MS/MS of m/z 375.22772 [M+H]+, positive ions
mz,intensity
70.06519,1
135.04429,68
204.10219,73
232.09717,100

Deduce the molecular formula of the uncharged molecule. C21H30N2O4. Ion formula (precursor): C21H31N2O4+. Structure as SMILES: COc1ccc(C(=O)N2CCCC2C(=O)NCC2CCOC2C(C)C)cc1. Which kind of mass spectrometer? Orbitrap ID-X. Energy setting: NCE 20.
